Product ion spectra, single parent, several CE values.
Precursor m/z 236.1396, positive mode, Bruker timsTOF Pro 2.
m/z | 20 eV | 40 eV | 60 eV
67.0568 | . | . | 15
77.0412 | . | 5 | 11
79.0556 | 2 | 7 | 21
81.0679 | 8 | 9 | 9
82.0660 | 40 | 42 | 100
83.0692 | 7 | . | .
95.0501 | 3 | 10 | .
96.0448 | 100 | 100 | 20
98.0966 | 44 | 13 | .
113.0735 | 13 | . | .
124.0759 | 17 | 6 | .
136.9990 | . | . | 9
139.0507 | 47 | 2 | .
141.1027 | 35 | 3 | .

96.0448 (C5H6NO+) rules the low-energy spectrum, and 82.0660 (C5H8N+) rules the high-energy one.
Adduct: [M+H-CH3OH]+
Fragments: 141.1027 C7H13N2O+, 139.0507 C6H7N2O2+, 124.0759 C7H10NO+, 98.0966 C6H12N+, 96.0448 C5H6NO+, 82.0660 C5H8N+, 79.0556 C6H7+
Formula: C13H21N3O3
Smiles: COC1(C)CCN(C(=O)NCc2ncoc2C)CC1
